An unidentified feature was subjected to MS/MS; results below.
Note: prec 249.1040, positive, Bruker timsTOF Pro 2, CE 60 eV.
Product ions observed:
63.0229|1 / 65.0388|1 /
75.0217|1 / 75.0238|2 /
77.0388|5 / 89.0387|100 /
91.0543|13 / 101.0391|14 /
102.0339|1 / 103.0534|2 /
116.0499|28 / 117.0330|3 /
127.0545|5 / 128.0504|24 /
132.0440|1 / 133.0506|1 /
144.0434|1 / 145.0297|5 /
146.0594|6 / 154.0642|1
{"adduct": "[M+H]+", "formula": "C13H13FN2O2", "name": "4-(3-fluoroazetidine-1-carbonyl)-1,2,3,4-tetrahydroisoquinolin-1-one", "smiles": "O=C1NCC(C(=O)N2CC(F)C2)c2ccccc21"}
